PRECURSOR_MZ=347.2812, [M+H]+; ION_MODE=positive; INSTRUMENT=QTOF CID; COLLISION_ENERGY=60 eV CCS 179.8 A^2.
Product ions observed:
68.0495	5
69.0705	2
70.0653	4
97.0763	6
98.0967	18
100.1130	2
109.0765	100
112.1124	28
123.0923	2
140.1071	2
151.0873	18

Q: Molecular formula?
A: C20H34N4O
Q: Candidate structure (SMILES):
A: O=C(CCc1c(C)n[nH]c1C)N1CCCC(CN2CCC(C)CC2)C1
